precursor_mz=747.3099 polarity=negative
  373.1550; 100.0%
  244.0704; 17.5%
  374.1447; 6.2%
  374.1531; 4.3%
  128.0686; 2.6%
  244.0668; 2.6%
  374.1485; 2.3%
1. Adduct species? [2M-H]-
2. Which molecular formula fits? C18H22N4O5
3. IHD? 10
4. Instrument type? Bruker timsTOF Pro 2
5. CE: 40 eV
6. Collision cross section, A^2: 256.6
